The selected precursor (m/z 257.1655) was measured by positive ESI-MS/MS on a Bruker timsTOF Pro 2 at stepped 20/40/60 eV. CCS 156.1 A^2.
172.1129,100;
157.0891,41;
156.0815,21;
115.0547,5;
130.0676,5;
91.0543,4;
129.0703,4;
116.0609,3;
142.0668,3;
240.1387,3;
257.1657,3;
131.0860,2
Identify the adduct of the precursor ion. [M+H]+. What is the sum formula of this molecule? C16H20N2O. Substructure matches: amide; benzene ring; indole. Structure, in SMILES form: Cc1cccc2c(CCNC(=O)C3CC3)cn(C)c12.
